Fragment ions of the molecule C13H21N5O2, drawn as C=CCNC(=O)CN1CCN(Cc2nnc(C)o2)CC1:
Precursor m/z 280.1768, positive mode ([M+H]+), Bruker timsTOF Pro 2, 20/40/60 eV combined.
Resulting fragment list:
   mass/charge         Height
-----------------------------
       196.145            100
        98.085             33
       111.093             20
        97.077              8
        83.062              7
       280.177              7
        82.067              3
       122.061              2
Collision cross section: 169.5
